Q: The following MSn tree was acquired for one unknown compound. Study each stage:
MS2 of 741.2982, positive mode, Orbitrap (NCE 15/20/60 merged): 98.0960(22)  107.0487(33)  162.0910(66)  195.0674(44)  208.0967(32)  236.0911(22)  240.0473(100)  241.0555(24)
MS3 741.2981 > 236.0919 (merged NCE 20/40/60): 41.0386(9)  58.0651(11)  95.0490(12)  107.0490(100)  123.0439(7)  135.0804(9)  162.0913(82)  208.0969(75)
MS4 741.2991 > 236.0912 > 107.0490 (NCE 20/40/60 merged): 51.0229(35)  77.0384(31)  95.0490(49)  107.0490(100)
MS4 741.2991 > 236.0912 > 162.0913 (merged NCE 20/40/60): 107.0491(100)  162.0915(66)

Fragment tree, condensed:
C37H49N4O8S2+ -(C25H35N3O4S2)-> C12H14NO4+ -(C5H7NO3)-> C7H7O+
C37H49N4O8S2+ -(C25H35N3O4S2)-> C12H14NO4+ -(C2H2O3)-> C10H12NO+
Adduct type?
[M+H]+
Q: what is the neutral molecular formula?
C37H48N4O8S2
SMILES:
CCCCC1(CCCC)CN(c2ccccc2)c2cc(SC)c(OCC(=O)NC(C(=O)NC(CC)C(=O)O)c3ccc(O)cc3)cc2S(=O)(=O)N1
What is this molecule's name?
Odevixibat
